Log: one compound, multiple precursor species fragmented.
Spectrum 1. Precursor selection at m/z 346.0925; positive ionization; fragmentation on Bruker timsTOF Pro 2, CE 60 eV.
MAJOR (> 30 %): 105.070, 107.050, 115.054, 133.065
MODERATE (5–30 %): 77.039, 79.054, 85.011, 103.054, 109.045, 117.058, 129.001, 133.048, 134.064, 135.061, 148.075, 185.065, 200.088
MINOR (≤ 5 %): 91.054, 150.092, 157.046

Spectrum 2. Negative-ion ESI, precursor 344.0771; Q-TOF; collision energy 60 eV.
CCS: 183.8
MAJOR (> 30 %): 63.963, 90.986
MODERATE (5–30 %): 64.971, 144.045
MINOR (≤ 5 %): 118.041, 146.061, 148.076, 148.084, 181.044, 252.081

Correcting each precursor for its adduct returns 345.0852 from 346.0925 as [M+H]+, 345.0844 from 344.0771 as [M-H]-.
- Which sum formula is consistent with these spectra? C15H17F2NO4S
- Give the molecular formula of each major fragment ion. from the [M+H]+ precursor, 134.064 C5H12NOS+; 133.065 C9H9O+; 115.054 C9H7+; 107.050 C7H7O+; 105.070 C8H9+
- Structure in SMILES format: O=C(NC1CC1c1ccc(OC(F)F)cc1)C1CCS(=O)(=O)C1
